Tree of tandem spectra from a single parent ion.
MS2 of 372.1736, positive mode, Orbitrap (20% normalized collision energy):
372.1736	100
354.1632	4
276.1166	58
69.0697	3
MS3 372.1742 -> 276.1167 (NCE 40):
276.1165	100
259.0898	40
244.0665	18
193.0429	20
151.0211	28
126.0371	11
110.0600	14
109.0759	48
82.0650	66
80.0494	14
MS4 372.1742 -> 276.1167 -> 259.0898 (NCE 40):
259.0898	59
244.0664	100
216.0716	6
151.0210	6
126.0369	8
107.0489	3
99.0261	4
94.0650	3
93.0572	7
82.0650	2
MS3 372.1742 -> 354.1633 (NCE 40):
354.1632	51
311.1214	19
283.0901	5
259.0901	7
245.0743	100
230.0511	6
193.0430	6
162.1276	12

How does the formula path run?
C20H26N3O2S+ -(C6H8O)-> C14H18N3OS+ -(H3N)-> C14H15N2OS+
C20H26N3O2S+ -(H2O)-> C20H24N3OS+
ADDUCT	[M+H]+
FORMULA	C20H25N3O2S
SMILES	COc1ccccc1-c1nnc(C2CCN(C(=O)C3CCCC3)CC2)s1
